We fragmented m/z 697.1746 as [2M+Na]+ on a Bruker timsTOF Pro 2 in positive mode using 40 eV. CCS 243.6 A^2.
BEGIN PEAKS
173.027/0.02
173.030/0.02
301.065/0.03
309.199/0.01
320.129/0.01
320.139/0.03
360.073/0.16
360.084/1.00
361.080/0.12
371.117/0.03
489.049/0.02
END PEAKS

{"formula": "C17H14F3NO3", "smiles": "C(C(=O)O)c1cccc(NC(=O)Cc2ccccc2C(F)(F)F)c1"}
